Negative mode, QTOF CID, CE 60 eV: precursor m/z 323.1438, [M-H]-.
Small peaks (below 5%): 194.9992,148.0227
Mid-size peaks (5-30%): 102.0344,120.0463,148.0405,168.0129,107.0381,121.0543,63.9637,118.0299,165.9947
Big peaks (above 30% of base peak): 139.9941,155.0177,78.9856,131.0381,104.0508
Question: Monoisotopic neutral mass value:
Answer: 324.1508
Question: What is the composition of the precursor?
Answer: C16H23N2O3S-
Question: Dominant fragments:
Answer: 155.0177 C7H7O2S-; 139.9941 C6H4O2S-; 78.9856 CH3O2S-
Question: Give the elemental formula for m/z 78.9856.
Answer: CH3O2S-
Question: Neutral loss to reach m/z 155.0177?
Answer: C9H16N2O
Question: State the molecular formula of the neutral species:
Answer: C16H24N2O3S
Question: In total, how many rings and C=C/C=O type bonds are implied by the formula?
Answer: 6
Question: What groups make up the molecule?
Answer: amide; aniline nitrogen; benzene ring
Question: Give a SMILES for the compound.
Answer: CC1CCCN(C(=O)CNc2ccc(S(C)(=O)=O)cc2)CC1
